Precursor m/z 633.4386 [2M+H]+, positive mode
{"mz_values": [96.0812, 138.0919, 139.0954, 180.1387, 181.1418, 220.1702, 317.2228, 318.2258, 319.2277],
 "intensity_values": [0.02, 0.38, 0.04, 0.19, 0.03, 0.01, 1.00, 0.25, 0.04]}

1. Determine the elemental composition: C19H28N2O2
2. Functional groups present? amide
3. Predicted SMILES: Cc1noc(C)c1C(C)(C)NC(=O)C1C2CC3CC(C2)CC1C3
4. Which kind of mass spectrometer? Bruker timsTOF Pro 2
5. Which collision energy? 20/40/60 eV combined
6. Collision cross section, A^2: 254.4
